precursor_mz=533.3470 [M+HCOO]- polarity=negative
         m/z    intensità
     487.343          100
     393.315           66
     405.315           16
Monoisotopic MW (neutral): 488.3502. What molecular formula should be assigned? C30H48O5. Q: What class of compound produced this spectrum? Lipids and lipid-like molecules > Prenol lipids. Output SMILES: CC1(C)CCC2(C(=O)O)C(O)CC3(C)C(=CCC4C5(C)CCC(O)C(C)(CO)C5CCC43C)C2C1. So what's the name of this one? Caulophyllogenin. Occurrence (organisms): Prunella vulgaris. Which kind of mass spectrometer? Orbitrap ID-X. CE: NCE 20/30/60 merged.
